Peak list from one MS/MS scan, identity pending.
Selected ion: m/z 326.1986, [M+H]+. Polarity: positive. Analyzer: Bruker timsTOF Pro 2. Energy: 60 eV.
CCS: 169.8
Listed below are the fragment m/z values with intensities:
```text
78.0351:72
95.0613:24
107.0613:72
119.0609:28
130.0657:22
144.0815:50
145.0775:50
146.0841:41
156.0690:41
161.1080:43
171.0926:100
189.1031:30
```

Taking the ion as [M+H]+, the neutral mass is 326.1986 - 1.0073 = 325.1913 Da.
Within 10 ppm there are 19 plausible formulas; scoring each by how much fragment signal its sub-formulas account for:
C15H24FN5O2 -0.2 ppm, 83%
C16H28N3O2P -1.8 ppm, 83%
C18H23N5O +3.3 ppm, 87%
C15H27N5OS -7.1 ppm, 63%
Fragment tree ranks C18H23N5O first (+3.3 ppm, RDBE 10).
Explained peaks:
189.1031 C11H13N2O+, loss of C7H11N3
171.0926 C11H11N2+, loss of C7H13N3O
161.1080 C10H13N2+, loss of C8H11N3O
156.0690 C10H8N2+, loss of C8H16N3O
146.0841 C9H10N2+, loss of C9H14N3O
145.0775 C9H9N2+, loss of C9H15N3O
144.0815 C10H10N+, loss of C8H14N4O
107.0613 C6H7N2+, loss of C12H17N3O
78.0351 C5H4N+, loss of C13H20N4O
Final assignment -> (3S,4S)-N,4-dimethyl-N-[2-(pyrazin-2-yl)ethyl]-1-(pyridin-2-yl)pyrrolidine-3-carboxamide, C18H23N5O, CC1CN(c2ccccn2)CC1C(=O)N(C)CCc1cnccn1
